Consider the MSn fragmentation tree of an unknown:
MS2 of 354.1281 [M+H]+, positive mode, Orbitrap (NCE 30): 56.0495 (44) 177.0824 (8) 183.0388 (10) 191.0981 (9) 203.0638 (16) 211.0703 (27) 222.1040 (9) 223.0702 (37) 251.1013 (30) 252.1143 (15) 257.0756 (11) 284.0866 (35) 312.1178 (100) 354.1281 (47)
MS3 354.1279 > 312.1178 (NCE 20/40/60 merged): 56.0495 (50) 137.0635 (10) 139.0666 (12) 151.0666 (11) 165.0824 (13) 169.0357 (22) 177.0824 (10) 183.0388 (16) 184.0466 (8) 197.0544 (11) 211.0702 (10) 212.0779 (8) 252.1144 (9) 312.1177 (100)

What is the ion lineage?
C16H21FN3O3S+ -(C2H2O)-> C14H19FN3O2S+
{"formula": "C16H20FN3O3S", "name": "Sutezolid", "smiles": "CC(=O)NCC1CN(c2ccc(N3CCSCC3)c(F)c2)C(=O)O1"}
